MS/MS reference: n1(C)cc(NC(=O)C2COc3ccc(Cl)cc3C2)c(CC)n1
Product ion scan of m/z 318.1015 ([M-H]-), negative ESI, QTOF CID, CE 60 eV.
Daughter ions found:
81.036 <8>
153.010 <54>
162.068 <4>
167.027 <100>
181.001 <2>
